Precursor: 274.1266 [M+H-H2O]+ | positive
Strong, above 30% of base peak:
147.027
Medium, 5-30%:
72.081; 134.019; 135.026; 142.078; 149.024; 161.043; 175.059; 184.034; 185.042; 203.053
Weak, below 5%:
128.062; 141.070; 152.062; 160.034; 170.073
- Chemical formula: C16H21NO2S
- Major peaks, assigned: 203.053 C12H11OS+; 185.042 C12H9S+; 184.034 C12H8S+; 175.059 C11H11S+; 161.043 C10H9S+; 147.027 C9H7S+; 134.019 C8H6S+; 72.081 C4H10N+
- Identify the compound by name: 4-(1-benzothiophen-3-yl)-N-(2-hydroxy-2-methylpropyl)butanamide
- Best-matching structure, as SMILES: c12ccccc1c(CCCC(=O)NCC(C)(C)O)cs2
- Instrument: Bruker timsTOF Pro 2
- CE: 40 eV
- CCS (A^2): 155.5
